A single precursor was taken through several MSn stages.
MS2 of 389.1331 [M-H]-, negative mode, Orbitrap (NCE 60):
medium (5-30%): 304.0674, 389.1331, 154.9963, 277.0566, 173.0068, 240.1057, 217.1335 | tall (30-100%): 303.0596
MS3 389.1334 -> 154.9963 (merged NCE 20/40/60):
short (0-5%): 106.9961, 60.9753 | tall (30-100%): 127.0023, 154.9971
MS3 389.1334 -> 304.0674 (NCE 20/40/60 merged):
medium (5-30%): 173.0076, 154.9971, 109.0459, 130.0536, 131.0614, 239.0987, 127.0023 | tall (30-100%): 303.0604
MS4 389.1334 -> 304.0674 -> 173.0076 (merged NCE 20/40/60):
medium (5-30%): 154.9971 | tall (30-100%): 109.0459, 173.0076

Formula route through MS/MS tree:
C20H22FN2O3S- -(C2H10FO2)-> C18H12N2OS-
- Formula: C20H23FN2O3S
- Structure, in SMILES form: Cc1cc(F)ccc1S(=O)(=O)Nc1ccc2c(c1)N(C(=O)C(C)(C)C)CC2
